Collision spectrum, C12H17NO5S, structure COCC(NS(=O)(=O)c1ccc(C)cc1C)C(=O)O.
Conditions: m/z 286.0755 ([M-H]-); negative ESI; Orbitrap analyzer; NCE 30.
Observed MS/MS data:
strong (>30%): 169.0322 [C8H9O2S-] 210.0586 [C10H12NO2S-]
medium (5-30%): 63.9619 [O2S-] 64.9697 [HO2S-] 168.0244 [C8H8O2S-]
weak (<5%): 105.0705 [C8H9-] 184.0431 [C8H10NO2S-]
